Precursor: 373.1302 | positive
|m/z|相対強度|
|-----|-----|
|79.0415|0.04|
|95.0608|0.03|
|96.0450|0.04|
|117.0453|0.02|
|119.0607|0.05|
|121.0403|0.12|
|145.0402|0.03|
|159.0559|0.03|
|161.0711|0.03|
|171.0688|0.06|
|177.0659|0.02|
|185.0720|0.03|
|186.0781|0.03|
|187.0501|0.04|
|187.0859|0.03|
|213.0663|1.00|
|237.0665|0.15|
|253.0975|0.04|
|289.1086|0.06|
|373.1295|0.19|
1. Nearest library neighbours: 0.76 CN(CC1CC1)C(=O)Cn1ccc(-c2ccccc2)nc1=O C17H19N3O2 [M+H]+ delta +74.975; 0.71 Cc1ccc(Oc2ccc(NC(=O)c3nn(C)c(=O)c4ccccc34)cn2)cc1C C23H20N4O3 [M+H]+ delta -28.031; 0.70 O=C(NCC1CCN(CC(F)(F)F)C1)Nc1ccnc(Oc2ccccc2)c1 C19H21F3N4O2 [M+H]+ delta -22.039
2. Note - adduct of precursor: [M+H]+
3. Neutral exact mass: 372.1222
4. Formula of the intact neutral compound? C21H16N4O3
5. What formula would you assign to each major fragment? 213.0663 C12H9N2O2+, 187.0501 C10H7N2O2+, 119.0607 C7H7N2+, 96.0450 C5H6NO+, 79.0415 C5H5N+
6. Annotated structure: Cc1onc(-c2ccncc2)c1C(=O)Nc1ccc(Oc2ccncc2)cc1
7. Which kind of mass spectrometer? Bruker timsTOF Pro 2
8. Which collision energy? 40 eV
9. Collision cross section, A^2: 200.5
